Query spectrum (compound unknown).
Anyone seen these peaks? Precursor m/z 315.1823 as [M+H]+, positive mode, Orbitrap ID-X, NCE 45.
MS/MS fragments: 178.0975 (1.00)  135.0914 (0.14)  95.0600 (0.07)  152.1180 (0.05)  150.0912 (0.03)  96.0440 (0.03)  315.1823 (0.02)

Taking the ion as [M+H]+, the neutral mass is 315.1823 - 1.0073 = 314.1750 Da.
Exam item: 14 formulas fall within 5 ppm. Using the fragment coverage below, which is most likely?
C11H28Cl2N6 -0.7 ppm, 79%
C14H23FN4O3 -1.3 ppm, 100%
C17H22N4O2 +2.4 ppm, 100%
Fragment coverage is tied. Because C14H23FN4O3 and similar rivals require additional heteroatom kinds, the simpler C17H22N4O2 is chosen (+2.4 ppm; RDBE 9).
Interpreting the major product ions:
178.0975 C9H12N3O+, loss of C8H11NO
152.1180 C8H14N3+, loss of C9H9NO2
135.0914 C8H11N2+, loss of C9H12N2O2
95.0600 C5H7N2+, loss of C12H16N2O2
Formula C17H22N4O2 - structure CCOc1ccc(NC(=O)N2CC(Cn3cc(C)cn3)C2)cc1.
